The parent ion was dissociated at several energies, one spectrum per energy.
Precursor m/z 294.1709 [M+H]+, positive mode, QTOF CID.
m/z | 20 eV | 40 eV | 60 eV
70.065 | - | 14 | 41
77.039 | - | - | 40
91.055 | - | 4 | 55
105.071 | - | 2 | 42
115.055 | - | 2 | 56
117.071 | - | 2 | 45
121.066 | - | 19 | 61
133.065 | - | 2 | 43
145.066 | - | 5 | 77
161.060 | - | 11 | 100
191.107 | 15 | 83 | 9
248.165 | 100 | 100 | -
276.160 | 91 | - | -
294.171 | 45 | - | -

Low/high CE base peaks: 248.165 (C15H22NO2+) / 161.060 (C10H9O2+).
Formula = C16H23NO4
Smiles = COc1cc(OC)cc(C2CCN(C(=O)C(C)(C)O)C2)c1
